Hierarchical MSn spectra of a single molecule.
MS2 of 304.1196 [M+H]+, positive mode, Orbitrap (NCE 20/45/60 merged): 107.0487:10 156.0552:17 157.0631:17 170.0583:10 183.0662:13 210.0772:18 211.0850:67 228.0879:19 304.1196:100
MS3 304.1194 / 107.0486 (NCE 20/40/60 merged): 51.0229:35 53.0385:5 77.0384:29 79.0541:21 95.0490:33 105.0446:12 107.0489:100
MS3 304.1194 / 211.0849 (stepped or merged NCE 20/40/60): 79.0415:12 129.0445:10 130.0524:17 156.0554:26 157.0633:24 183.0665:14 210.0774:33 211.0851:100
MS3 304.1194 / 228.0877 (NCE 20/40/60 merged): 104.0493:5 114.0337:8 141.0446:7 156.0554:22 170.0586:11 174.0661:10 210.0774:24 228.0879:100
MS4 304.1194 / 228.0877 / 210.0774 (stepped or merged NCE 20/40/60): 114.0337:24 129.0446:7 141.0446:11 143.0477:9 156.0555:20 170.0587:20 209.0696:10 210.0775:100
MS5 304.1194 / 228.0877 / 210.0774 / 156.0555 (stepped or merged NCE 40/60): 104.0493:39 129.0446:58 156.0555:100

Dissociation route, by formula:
C17H14N5O+, minus C10H7N5 gives C7H7O+
C17H14N5O+, minus C6H5O gives C11H9N5+
C17H14N5O+, minus C6H4 gives C11H10N5O+, minus H2O gives C11H8N5+, minus C2H2N2 gives C9H6N3+
Question: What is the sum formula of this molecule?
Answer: C17H13N5O
Question: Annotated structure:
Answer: c1ccc(OCc2nc3nccc(-c4cccnc4)n3n2)cc1
